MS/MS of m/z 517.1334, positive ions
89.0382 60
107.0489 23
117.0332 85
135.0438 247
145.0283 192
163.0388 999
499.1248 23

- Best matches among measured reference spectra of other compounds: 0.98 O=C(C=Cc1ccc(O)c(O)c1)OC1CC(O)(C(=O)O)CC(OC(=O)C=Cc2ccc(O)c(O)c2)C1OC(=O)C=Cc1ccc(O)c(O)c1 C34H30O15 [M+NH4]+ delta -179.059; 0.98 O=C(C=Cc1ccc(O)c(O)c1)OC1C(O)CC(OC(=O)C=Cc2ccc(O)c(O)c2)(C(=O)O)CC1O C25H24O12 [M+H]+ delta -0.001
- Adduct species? [M+H]+
- From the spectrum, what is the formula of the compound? C25H24O12
- The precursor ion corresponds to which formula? C25H25O12+
- Label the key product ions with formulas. 163.0388 C9H7O3+, 145.0283 C9H5O2+, 135.0438 C8H7O2+, 117.0332 C8H5O+, 89.0382 C7H5+
- Diagnostic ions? 163.0388 = caffeoyl acylium
- Ontology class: Organic oxygen compounds > Organooxygen compounds > Alcohols and polyols
- Where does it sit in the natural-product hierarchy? Shikimates and Phenylpropanoids / Phenylpropanoids (C6-C3) / Cinnamic acids and derivatives
- Structural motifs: carboxylic acid; ester; phenol; alcohol; benzene ring
- Which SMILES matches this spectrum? O=C(C=Cc1ccc(O)c(O)c1)OC1CC(O)(C(=O)O)CC(O)C1OC(=O)C=Cc1ccc(O)c(O)c1
- Instrument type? Orbitrap ID-X
- Energy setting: merged NCE 15/20/60
